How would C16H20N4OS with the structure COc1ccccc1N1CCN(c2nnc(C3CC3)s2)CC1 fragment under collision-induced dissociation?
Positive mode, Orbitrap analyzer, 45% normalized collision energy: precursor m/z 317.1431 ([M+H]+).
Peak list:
strong (>30%): 168.0587 [C7H10N3S+] 150.0911 [C9H12NO+]
medium (5-30%): 194.0744 [C9H12N3S+] 317.1423 [C16H21N4OS+] 120.0441 [C7H6NO+] 118.0649 [C8H8N+] 121.0519 125.0161 [C5H5N2S+]
